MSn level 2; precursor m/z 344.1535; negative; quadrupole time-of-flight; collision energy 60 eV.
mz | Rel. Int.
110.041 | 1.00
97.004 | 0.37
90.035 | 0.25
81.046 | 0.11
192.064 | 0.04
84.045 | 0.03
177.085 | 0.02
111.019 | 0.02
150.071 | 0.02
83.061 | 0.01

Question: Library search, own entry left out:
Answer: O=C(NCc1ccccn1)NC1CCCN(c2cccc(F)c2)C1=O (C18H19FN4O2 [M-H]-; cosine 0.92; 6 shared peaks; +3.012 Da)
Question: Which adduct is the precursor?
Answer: [M-H]-
Question: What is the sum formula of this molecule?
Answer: C17H20FN5O2
Question: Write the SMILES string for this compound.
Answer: c1(N2CCCC(NC(=O)NCc3cnn(C)c3)C2=O)cccc(F)c1
